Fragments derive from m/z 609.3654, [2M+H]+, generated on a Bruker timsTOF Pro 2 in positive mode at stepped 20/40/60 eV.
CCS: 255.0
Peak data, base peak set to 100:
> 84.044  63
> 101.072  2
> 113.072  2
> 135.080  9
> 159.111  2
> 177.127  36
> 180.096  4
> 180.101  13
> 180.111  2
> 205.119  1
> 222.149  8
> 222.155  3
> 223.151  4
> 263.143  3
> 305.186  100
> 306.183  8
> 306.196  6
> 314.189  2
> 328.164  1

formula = C17H24N2O3
fragments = 305.186 C17H25N2O3+, 222.149 C13H20NO2+, 177.127 C12H17O+, 135.080 C9H11O+, 84.044 C4H6NO+
rdbe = 7
groups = amide, lactam, benzene ring
smiles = Cc1ccc(C(C)C)c(OC(C)C(=O)NC2CNC(=O)C2)c1
